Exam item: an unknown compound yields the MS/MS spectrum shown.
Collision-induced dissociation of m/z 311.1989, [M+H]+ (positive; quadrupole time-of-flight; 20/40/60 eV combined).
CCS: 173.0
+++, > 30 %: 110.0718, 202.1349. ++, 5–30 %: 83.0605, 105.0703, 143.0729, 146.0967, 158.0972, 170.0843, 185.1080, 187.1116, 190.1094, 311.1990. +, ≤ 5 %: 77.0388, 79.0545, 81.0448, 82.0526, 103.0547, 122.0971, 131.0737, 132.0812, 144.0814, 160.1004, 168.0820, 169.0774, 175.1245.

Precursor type [M+H]+; M(neutral) = 311.1989 - 1.0073 = 310.1916 Da.
There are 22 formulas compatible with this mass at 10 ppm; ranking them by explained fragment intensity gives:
C17H22N6 +3.3 ppm, 100%
C14H23FN6O -0.4 ppm, 92%
C14H26N6S -7.6 ppm, 88%
C11H24F2N6O2 -4.1 ppm, 43%
C16H27ClN4 -2.6 ppm, 36%
Formula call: C17H22N6 | +3.3 ppm | RDBE 10
How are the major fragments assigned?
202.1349 C12H16N3+, loss of C5H7N3
187.1116 C11H13N3+, loss of C6H10N3
185.1080 C12H13N2+, loss of C5H10N4
170.0843 C11H10N2+, loss of C6H13N4
110.0718 C5H8N3+, loss of C12H15N3
105.0703 C8H9+, loss of C9H14N6
83.0605 C4H7N2+, loss of C13H16N4
Fragment-to-structure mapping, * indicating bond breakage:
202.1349 *Nc1cnn(-c2cc(C)ccc2C)c1C
185.1080 *c1cnn(-c2cc(C)ccc2C)c1C
110.0718 *C(C)c1cnn(C)n1
105.0703 *c1cc(C)ccc1C
All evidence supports C17H22N6 with the connectivity Cc1ccc(C)c(-n2ncc(NC(C)c3cnn(C)n3)c2C)c1.
The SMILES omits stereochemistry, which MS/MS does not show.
